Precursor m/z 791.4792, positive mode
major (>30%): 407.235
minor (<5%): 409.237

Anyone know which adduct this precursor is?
[2M+Na]+
Deduce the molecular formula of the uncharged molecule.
C20H36N2O3S
Instrument:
Bruker timsTOF Pro 2
Collision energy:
40 eV
Collision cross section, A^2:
285.1
